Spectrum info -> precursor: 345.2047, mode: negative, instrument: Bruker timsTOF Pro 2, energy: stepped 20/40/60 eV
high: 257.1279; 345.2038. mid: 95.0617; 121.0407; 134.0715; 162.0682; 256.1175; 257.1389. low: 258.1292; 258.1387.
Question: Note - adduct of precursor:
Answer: [M-H]-
Question: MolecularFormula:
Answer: C17H26N6O2
Question: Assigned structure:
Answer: CCN1CCOC(CNC(=O)Cc2cc(C)[nH]n2)C1c1nccn1C
